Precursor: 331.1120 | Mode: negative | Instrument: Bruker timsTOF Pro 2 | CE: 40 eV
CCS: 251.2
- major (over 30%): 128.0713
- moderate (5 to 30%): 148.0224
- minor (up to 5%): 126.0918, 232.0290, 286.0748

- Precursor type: [M-H]-
- Possible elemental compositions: C17H20N2O3S (-0.6 ppm), C10H14F6N6 (+2.6 ppm), C11H22F2N2O5S (-7.4 ppm), C16H23Cl2FN2 (-8.9 ppm); 72 CHNOPSFCl formulas within 10 ppm
- Which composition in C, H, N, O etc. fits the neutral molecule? C17H20N2O3S
- Formula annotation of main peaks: 148.0224 C8H6NS-; 128.0713 C6H10NO2-; 126.0918 C7H12NO-
- Elucidated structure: O=C(O)C1CCCCN1C(=O)CCCc1nc2ccccc2s1
